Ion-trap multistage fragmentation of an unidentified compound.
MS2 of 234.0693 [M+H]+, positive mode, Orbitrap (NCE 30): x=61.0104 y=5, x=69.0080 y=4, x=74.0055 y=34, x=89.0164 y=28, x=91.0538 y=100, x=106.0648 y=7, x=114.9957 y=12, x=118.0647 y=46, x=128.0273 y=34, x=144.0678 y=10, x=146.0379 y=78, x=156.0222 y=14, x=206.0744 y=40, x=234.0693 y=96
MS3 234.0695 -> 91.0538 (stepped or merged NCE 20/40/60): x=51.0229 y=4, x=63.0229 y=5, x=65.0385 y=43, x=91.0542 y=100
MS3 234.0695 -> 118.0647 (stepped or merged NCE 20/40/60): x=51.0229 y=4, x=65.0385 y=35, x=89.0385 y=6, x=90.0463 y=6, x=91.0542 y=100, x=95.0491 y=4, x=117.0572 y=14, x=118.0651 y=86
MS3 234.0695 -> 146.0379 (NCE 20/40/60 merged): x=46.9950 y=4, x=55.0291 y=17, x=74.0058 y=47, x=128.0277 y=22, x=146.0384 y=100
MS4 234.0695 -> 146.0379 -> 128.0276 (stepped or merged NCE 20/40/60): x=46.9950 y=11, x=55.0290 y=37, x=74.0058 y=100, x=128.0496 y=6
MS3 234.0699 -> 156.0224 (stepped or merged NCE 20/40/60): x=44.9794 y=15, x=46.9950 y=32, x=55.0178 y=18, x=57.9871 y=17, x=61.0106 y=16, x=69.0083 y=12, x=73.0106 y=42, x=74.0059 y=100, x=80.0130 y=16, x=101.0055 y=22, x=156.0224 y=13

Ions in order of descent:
C11H12N3OS+ -(C4H5N3OS)-> C7H7+
C11H12N3OS+ -(C6H6)-> C5H6N3OS+
formula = C11H11N3OS
smiles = CSc1nc(=O)c(Cc2ccccc2)n[nH]1
